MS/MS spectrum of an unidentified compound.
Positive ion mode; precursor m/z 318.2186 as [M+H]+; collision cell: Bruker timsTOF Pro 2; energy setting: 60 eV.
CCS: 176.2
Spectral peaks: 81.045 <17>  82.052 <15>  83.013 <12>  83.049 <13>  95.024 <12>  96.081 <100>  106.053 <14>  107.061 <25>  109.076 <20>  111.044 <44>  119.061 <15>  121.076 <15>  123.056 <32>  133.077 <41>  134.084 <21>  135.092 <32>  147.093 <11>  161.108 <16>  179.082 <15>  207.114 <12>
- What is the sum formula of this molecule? C18H27N3O2
- SMILES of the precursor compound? C1CC(C)=C(C)CN1C(=O)C1CCCOC1c1nccn1CC
